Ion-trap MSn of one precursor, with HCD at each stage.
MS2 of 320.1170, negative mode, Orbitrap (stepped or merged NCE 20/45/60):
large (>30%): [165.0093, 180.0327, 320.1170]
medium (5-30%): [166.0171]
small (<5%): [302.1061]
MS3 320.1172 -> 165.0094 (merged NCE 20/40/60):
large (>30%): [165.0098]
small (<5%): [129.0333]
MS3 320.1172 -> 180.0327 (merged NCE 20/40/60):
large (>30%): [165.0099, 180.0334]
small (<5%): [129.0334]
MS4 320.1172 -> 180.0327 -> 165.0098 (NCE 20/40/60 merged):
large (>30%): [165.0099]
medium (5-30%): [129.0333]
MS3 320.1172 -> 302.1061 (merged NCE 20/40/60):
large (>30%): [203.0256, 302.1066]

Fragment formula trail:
C16H19ClN3O2- -(C8H12O2)-> C8H7ClN3- -(CH3)-> C7H4ClN3-
C16H19ClN3O2- -(H2O)-> C16H17ClN3O-
Question: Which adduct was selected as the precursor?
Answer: [M-H]-
Question: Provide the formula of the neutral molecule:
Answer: C16H20ClN3O2
Question: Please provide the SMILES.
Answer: Cn1c(NC(=O)CCC2CCOCC2)nc2c(Cl)cccc21
